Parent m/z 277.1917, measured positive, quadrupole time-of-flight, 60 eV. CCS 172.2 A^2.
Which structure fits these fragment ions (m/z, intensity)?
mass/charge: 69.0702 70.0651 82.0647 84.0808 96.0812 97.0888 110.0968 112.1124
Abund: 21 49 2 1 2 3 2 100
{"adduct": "[M+H]+", "neutral_mass": "276.1838", "precursor_ion": "C16H25N2O2+", "fragments": "112.1124 C7H14N+, 70.0651 C4H8N+, 69.0702 C5H9+", "formula": "C16H24N2O2", "rdbe": "6", "groups": "amide; methoxy; tertiary amine; benzene ring; piperidine", "smiles": "COc1ccccc1NC(=O)CCN1CCC(C)CC1"}
